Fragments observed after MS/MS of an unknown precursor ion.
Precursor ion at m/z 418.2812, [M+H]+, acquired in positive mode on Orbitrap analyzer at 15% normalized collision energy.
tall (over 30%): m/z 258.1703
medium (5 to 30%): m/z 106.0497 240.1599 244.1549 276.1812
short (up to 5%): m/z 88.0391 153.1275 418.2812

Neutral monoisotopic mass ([M+H]+): 418.2812 - 1.0073 = 417.2739 Da
5 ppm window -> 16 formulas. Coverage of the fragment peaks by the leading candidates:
C13H37FN9O3P -0.4 ppm, 75%
C19H36FN5O4 -2.9 ppm, 83%
C21H39NO7 +3.0 ppm, 100%
C20H40N3O4P -4.1 ppm, 83%
Looks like C21H39NO7 is the answer: fragments fit, +3.0 ppm, RDBE 3.
Main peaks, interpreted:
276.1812 C13H26NO5+, loss of C8H14O2
258.1703 C13H24NO4+, loss of C8H16O3
244.1549 C12H22NO4+, loss of C9H18O3
240.1599 C13H22NO3+, loss of C8H18O4
106.0497 C3H8NO3+, loss of C18H32O4
88.0391 C3H6NO2+, loss of C18H34O5
Fragment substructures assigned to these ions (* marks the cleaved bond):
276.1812 *OC(CCCCC(C)C)CC(=O)NC(CO)C(=O)O
258.1703 *C(CCCCC(C)C)CC(=O)NC(CO)C(=O)O
106.0497 *NC(CO)C(=O)O
Our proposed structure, C(CC(O)CC(=O)OC(CCCCC(C)C)CC(=O)NC(CO)C(=O)O)C(C)C, matches the formula C21H39NO7.
Structural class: Amino acids, peptides, and analogues
